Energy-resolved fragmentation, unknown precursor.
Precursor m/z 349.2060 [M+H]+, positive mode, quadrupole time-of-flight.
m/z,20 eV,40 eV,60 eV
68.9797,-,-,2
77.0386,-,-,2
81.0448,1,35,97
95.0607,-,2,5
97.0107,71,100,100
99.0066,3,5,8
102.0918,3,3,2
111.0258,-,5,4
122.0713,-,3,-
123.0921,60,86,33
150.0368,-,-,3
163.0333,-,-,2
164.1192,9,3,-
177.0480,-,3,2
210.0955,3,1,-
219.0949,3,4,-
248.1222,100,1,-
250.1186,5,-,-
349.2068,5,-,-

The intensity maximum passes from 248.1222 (C13H18N3S+) at low energy to 97.0107 (C5H5S+) at high energy.
Top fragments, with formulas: 248.1222 C13H18N3S+; 123.0921 C7H11N2+; 97.0107 C5H5S+; 81.0448 C4H5N2+
What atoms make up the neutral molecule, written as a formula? C18H28N4OS
Compound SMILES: CCCn1cc(CNCC(c2cccs2)N2CCOC(C)C2)cn1
